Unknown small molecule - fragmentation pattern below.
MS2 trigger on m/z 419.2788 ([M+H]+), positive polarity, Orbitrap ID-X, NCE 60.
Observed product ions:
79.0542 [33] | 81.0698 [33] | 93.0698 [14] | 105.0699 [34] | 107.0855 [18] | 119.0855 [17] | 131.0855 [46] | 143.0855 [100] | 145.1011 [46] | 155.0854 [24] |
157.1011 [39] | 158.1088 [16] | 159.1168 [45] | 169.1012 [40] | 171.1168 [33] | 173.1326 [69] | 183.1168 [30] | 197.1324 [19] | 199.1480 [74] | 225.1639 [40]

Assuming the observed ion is [M+H]+, M is 419.2788 - 1.0073 = 418.2715 Da.
Formula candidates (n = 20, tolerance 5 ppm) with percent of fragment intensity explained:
C19H31FN10 -0.5 ppm, 100%
C25H38O5 -1.0 ppm, 100%
C26H39FOS +2.3 ppm, 100%
C26H42S2 -3.0 ppm, 100%
C26H34N4O -4.2 ppm, 100%
Fragments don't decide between C25H38O5 and C26H42S2 here. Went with C25H38O5 (-1.0 ppm, RDBE 7).
My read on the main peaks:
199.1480 C15H19+, loss of C10H20O5
173.1326 C13H17+, loss of C12H22O5
169.1012 C13H13+, loss of C12H26O5
159.1168 C12H15+, loss of C13H24O5
145.1011 C11H13+, loss of C14H26O5
143.0855 C11H11+, loss of C14H28O5
131.0855 C10H11+, loss of C15H28O5
Here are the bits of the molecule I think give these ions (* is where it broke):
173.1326 *CC1C(C)C=CC2=CC(C)CC(*)C21
159.1168 *C1CC(C)C=C2C=CC(C)C(*)C21
Biosynthetic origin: Polyketides; Cyclic polyketides
Where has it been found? Neosartorya udagawae, Aspergillus udagawae
Everything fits simvastatin, C25H38O5, SMILES C1(CCC2CC(O)CC(=O)O2)C(C)C=CC2=CC(C)CC(OC(=O)C(C)(C)CC)C21.
